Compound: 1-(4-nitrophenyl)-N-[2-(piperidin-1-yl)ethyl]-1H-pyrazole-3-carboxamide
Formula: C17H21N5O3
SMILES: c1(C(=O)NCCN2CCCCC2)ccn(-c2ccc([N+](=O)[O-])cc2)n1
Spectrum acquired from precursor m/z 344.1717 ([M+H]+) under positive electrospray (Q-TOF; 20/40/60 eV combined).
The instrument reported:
FAINT (≤ 5 %): 115.042; 185.059; 157.040 [C9H5N2O+]; 142.053 [C9H6N2+]
MODERATE (5–30 %): 213.090; 112.112 [C7H14N+]; 86.097 [C5H12N+]
INTENSE (> 30 %): 344.172 [C17H22N5O3+]; 259.083 [C12H11N4O3+]; 215.057 [C10H7N4O2+]; 169.064; 216.041 [C10H6N3O3+]; 170.048
